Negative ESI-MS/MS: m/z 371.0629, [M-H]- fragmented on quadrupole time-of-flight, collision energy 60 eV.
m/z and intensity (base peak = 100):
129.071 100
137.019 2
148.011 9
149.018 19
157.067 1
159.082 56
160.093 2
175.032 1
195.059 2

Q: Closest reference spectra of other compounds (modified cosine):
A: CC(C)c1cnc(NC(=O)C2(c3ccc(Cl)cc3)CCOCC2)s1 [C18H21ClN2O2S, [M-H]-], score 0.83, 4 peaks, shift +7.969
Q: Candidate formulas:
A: C19H17ClN2O2S (+0.7 ppm), C8H13F5N4O7 (-0.7 ppm), C11H16Cl2F2N6O2 (+5.9 ppm); 169 CHNOPSFCl formulas within 10 ppm
Q: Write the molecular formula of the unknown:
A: C19H17ClN2O2S
Q: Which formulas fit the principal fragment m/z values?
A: 159.082 C11H11O-; 149.018 C7H5N2S-; 129.071 C10H9-
Q: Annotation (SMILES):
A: O=C(Nc1nc2ccccc2s1)C1(c2ccc(Cl)cc2)CCOCC1
